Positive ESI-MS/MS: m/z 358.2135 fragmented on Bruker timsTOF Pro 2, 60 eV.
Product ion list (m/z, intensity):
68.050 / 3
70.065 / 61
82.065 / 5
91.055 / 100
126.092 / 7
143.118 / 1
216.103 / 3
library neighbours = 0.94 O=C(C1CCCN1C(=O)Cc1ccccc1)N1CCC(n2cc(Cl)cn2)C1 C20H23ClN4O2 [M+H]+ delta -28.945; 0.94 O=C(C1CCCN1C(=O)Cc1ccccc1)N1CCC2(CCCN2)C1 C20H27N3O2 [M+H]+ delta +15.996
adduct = [M+H]+
candidate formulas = C17H34ClF2NS (-1.8 ppm), C11H29FN7O3P (+2.4 ppm), C20H27N3O3 (+2.7 ppm), C13H32FN5OS2 (+8.4 ppm); 41 CHNOPSFCl formulas within 10 ppm
formula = C20H27N3O3
fragments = 126.092 C7H12NO+, 91.055 C7H7+, 82.065 C5H8N+, 70.065 C4H8N+
smiles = C1CN(C(=O)C2CCCN2C(=O)Cc2ccccc2)CCC1CC(N)=O
